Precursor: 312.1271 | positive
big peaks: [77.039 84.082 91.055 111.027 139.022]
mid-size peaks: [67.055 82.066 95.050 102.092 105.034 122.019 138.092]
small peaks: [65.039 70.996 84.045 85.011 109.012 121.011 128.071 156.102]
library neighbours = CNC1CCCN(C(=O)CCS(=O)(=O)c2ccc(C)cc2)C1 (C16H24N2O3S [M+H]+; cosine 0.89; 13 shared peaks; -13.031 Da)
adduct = [M+H]+
formula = C15H21NO4S
fragments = 139.022 C7H7OS+, 111.027 C6H7S+, 91.055 C7H7+, 84.082 C5H10N+, 77.039 C6H5+
diagnostic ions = 84.082 = tetrahydropyridinium (piperidine type); 77.039 = phenyl
smiles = Cc1ccc(S(=O)(=O)CCC(=O)N2CCC(O)CC2)cc1
instrument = Bruker timsTOF Pro 2
collision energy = 60 eV
ccs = 174.6
